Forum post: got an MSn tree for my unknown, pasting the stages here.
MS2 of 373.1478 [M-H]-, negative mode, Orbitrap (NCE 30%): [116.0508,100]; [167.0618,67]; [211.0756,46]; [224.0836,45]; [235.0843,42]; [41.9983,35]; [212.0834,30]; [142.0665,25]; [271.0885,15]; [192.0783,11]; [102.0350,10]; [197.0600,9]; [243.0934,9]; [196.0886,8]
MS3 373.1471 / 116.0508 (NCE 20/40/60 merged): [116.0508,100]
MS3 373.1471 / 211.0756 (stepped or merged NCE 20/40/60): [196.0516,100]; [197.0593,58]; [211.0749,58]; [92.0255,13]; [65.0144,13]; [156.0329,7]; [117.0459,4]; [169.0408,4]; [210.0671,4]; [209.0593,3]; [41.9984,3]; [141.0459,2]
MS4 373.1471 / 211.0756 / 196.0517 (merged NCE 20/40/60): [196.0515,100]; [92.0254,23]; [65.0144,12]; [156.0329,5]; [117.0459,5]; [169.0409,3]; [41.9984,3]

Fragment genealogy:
C22H18FN4O-, minus C14H12FN3O gives C8H6N-
C22H18FN4O-, minus C10H9FN gives C12H9N3O-, minus CH3 gives C11H6N3O-
1. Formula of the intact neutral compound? C22H19FN4O
2. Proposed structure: Cn1ccnc1C(NC(=O)C1CC1c1ccc(C#N)cc1)c1ccccc1F
